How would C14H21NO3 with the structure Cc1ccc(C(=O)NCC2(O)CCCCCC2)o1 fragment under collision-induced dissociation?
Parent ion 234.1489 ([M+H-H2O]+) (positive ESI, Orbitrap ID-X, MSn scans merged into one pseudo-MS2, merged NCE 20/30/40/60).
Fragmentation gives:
**moderate [5–30 %]** 81.070 [C6H9+] / 109.101 [C8H13+]
**intense [> 30 %]** 53.039 [C4H5+] / 67.054 [C5H7+] / 109.028 [C6H5O2+] / 126.055 [C6H8NO2+] / 138.055 [C7H8NO2+] / 234.149 [C14H20NO2+]
